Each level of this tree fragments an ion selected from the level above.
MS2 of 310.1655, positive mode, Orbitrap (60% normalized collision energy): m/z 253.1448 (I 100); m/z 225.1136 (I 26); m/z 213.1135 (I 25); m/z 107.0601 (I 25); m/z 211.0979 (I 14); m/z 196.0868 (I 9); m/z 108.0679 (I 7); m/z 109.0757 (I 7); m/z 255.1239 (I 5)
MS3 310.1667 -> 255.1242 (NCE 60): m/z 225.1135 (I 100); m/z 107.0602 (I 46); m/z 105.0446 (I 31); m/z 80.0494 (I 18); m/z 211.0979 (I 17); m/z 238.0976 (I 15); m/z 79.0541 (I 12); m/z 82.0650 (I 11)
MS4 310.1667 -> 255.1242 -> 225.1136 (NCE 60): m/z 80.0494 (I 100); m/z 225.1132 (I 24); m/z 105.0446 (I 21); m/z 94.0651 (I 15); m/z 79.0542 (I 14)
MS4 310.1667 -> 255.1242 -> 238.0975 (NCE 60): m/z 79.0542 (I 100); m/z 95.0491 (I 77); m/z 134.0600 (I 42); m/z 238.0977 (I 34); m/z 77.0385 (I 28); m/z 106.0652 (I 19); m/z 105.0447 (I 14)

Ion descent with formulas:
C17H20N5O+ -(C3H5N)-> C14H15N4O+ -(CH2O)-> C13H13N4+
C17H20N5O+ -(C3H5N)-> C14H15N4O+ -(H3N)-> C14H12N3O+
In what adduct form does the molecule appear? [M+H]+
Which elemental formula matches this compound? C17H19N5O
SMILES: CC1=NOC(CNc2nc(-c3cccnc3)nc3c2CCC3)C1
